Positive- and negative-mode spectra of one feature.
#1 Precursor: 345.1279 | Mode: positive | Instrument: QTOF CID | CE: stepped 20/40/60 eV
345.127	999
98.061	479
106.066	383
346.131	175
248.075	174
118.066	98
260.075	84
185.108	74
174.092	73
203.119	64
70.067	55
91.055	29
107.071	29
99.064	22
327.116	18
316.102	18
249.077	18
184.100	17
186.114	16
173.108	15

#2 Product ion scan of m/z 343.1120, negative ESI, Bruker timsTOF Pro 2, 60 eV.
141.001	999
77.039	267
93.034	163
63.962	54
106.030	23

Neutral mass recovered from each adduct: 344.1206 from 345.1279 as [M+H]+; 344.1193 from 343.1120 as [M-H]-.
formula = C18H20N2O3S
fragments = from the [M-H]- precursor, 141.001 C6H5O2S-, 77.039 C6H5-, 63.962 O2S-
smiles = O=C(Nc1ccccc1CS(=O)(=O)c1ccccc1)C1CCNC1
name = N-{2-[(benzenesulfonyl)methyl]phenyl}pyrrolidine-3-carboxamide
